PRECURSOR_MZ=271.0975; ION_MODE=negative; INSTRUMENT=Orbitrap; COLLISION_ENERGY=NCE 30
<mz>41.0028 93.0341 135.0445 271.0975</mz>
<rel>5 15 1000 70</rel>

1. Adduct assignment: [M-H]-
2. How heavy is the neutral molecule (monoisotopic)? 272.1049
3. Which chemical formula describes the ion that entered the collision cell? C16H15O4-
4. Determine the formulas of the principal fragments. 135.0445 C8H7O2-
5. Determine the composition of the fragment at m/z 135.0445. C8H7O2-
6. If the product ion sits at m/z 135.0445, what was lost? C8H8O2
7. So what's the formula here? C16H16O4
8. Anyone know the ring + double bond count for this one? 9
9. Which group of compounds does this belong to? Phenylpropanoids and polyketides > Linear 1,3-diarylpropanoids
10. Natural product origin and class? Shikimates and Phenylpropanoids / Flavonoids
11. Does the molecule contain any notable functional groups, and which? ketone, phenol, methoxy, benzene ring
12. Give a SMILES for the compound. COc1cc(O)ccc1CCC(=O)c1ccc(O)cc1
13. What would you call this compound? Loureirin C
